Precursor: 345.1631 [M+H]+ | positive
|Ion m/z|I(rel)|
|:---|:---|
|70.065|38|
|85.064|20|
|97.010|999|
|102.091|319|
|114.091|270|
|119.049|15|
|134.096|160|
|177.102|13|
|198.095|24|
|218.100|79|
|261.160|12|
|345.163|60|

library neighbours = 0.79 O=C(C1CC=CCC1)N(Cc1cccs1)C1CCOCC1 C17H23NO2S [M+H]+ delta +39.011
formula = C19H24N2O2S
groups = urea; benzene ring; thiophene
smiles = Cc1ccc(NC(=O)N(Cc2cccs2)C2CCOCC2)cc1C
instrument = Orbitrap ID-X
collision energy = NCE 20%
